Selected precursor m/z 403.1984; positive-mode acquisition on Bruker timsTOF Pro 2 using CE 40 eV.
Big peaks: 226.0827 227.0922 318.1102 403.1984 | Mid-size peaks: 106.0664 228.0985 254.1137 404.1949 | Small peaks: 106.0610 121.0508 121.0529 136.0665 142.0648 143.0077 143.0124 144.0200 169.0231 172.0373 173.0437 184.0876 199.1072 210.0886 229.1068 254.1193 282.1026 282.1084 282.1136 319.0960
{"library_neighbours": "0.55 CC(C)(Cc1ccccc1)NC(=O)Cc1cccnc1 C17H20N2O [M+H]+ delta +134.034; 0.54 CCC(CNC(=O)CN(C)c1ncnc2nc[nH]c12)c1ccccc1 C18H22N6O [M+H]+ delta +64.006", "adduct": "[M+Na]+", "candidate_formulas": "C23H28N2O3 (-2.1 ppm), C11H28N10O3S (+6.6 ppm), C14H33N6O2PS (-8.3 ppm), C14H24F4N8 (+8.3 ppm), C18H34FO5P (-9.5 ppm); 52 CHNOPSFCl formulas within 10 ppm", "formula": "C23H28N2O3", "smiles": "CC(Oc1ccccc1C(=O)N1CCCCC1)C(=O)NCCc1ccccc1"}
